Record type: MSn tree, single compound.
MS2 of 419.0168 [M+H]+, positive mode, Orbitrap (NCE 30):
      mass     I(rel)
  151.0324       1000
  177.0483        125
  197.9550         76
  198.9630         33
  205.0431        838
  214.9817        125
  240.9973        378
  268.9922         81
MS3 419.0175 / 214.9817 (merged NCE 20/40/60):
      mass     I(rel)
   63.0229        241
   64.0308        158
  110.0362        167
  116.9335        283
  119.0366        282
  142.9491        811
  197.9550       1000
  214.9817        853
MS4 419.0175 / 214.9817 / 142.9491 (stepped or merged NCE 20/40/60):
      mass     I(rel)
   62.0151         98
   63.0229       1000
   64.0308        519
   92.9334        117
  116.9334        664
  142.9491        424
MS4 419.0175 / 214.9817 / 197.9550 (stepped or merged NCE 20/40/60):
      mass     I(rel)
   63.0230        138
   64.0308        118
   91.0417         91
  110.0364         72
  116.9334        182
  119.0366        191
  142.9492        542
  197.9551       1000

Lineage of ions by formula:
C17H16BrN4O2S+, minus C10H8N2OS gives C7H8BrN2O+, minus C2H4N2O gives C5H4Br+
C17H16BrN4O2S+, minus C10H8N2OS gives C7H8BrN2O+, minus H3N gives C7H5BrNO+
Which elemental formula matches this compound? C17H15BrN4O2S. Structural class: Benzimidazoles. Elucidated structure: CC(Sc1nc2ccccc2[nH]1)C(=O)NN=Cc1cc(Br)ccc1O. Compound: KH7.
